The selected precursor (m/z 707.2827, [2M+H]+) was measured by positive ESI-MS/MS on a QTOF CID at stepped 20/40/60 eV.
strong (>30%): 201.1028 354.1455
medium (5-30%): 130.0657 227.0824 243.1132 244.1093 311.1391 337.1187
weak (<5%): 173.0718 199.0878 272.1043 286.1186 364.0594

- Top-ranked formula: C19H19N3O4
- Translate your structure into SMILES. NC(=O)c1cn(CC(=O)N2CCOCC2c2ccco2)c2ccccc12
